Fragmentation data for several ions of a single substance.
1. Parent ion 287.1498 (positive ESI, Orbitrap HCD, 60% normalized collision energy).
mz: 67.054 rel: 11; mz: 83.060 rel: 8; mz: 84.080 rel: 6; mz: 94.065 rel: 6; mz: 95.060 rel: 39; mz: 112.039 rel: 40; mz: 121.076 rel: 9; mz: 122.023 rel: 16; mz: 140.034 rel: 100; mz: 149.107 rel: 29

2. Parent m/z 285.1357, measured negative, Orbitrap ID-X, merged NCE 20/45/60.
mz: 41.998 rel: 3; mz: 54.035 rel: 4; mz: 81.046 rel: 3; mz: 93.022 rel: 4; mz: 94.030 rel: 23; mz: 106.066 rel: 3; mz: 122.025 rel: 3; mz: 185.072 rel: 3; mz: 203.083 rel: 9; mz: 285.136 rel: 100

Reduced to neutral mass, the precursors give 286.1425 from 287.1498 as [M+H]+; 286.1430 from 285.1357 as [M-H]-.
- Formula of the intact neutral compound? C15H18N4O2
- Give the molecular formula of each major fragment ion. from the [M-H]- precursor, 203.083 C11H11N2O2-, 185.072 C11H9N2O-, 94.030 C5H4NO-, 93.022 C5H3NO-, 54.035 C3H4N-
- Best-matching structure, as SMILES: Cn1nccc1C1CCCCN1C(=O)c1ccc[nH]c1=O
